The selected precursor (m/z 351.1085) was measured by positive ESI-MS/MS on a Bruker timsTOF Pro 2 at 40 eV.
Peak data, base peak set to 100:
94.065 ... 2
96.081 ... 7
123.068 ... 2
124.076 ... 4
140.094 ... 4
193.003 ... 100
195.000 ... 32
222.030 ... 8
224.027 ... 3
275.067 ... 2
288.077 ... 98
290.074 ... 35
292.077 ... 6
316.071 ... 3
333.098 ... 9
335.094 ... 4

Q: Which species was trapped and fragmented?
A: [M+H]+
Q: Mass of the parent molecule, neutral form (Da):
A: 350.1009
Q: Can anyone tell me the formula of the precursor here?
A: C15H19ClF3N2O2+
Q: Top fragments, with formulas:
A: 333.098 C15H17ClF3N2O+; 288.077 C14H14ClF3N+; 222.030 C9H8ClF3N+; 193.003 C8H5ClF3+; 96.081 C6H10N+
Q: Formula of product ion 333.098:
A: C15H17ClF3N2O+
Q: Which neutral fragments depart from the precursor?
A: H2O (water) to 333.098
Q: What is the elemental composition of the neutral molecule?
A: C15H18ClF3N2O2
Q: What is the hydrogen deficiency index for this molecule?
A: 6
Q: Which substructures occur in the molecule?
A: amide, alcohol, tertiary amine, benzene ring, piperidine, trifluoromethyl, aryl chloride
Q: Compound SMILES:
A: NC(=O)CC1(O)CCCN(Cc2cc(C(F)(F)F)ccc2Cl)C1
